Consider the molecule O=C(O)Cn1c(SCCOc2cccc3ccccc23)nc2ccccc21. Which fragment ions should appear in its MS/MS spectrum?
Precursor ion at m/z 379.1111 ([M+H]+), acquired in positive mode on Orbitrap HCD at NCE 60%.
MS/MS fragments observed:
115.054	372 = C9H7+
119.060	463 = C7H7N2+
128.062	668 = C10H8+
143.086	340 = C11H11+
152.062	164 = C12H8+
153.070	252 = C12H9+
161.017	408 = C8H5N2S+
162.025	171 = C8H6N2S+
163.033	999 = C8H7N2S+
164.040	758 = C8H8N2S+
171.081	251 = C12H11O+
189.048	273 = C10H9N2S+
190.020	176 = C9H6N2OS+
207.023	182 = C9H7N2O2S+
208.030	228 = C9H8N2O2S+
235.054	472 = C11H11N2O2S+
